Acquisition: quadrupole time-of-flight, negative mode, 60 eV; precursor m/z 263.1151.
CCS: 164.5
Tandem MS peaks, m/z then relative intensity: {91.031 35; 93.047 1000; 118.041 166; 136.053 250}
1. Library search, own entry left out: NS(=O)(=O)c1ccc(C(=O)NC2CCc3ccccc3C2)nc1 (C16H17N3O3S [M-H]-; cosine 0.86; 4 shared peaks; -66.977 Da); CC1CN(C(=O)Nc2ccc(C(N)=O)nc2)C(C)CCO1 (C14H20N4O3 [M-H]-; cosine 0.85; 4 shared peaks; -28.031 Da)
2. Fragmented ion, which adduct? [M-H]-
3. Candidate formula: C12H16N4O3
4. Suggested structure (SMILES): CC1(NC(=O)Nc2ccc(C(N)=O)nc2)CCOC1
5. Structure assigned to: 5-{[(3-methyloxolan-3-yl)carbamoyl]amino}pyridine-2-carboxamide
